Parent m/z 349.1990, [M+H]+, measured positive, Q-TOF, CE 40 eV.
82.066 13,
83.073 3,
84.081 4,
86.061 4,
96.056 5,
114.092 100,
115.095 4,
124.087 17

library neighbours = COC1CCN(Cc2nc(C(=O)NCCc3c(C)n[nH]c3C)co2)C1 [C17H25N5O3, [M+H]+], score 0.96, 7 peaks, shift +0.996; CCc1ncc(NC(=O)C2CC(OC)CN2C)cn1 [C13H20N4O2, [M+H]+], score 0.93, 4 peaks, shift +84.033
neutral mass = 348.1910
formula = C16H24N6O3
rdbe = 8
smiles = CCn1nc(C)c(CNC(=O)c2coc(CN3CCC(OC)C3)n2)n1
